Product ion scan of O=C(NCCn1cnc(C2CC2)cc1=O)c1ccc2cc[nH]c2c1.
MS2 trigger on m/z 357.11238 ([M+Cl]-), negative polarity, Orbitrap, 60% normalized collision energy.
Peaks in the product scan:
Intense, >30% | 135.05560; 155.06081 [C10H7N2-]; 185.07156 [C11H9N2O-]
